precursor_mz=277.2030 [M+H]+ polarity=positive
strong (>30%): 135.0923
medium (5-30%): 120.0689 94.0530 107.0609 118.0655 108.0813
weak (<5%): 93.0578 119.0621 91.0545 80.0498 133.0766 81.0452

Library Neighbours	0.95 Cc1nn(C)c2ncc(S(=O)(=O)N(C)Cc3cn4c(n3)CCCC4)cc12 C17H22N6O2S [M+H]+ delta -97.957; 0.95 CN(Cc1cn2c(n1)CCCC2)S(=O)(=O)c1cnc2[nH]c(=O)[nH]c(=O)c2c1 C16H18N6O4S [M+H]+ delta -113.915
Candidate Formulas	C15H24N4O (+2.6 ppm), C13H29N2O2P (-3.4 ppm), C8H21FN10 (+8.2 ppm); 8 CHNOPSFCl formulas within 10 ppm
Formula	C15H24N4O
Smiles	O=C(NCc1cn2c(n1)CCCC2)NCC1CCCC1
Name	3-(cyclopentylmethyl)-1-({5H,6H,7H,8H-imidazo[1,2-a]pyridin-2-yl}methyl)urea
Instrument	Bruker timsTOF Pro 2
Collision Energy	60 eV
Ccs	174.7
